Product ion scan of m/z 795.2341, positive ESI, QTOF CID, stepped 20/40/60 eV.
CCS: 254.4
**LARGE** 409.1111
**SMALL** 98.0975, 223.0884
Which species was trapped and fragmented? [2M+Na]+
MONOISOTOPIC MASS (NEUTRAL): 386.1213
Provide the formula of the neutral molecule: C19H19FN4O2S
Key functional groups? amide, benzene ring, thiazole, aryl fluoride
Canonical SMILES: o1nc(C2CCCCCN2C(=O)Cc2cscn2)nc1-c1ccc(F)cc1
